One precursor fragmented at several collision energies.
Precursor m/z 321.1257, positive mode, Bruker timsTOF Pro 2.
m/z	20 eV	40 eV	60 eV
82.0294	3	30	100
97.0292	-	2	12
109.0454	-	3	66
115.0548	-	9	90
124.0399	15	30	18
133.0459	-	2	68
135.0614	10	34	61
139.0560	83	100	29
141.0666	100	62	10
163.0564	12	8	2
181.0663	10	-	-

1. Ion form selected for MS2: [M+H]+
2. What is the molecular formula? C16H17FN2O4
3. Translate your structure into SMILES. O=C(O)CC(C)(NC(=O)c1c(C)noc1C)c1cccc(F)c1
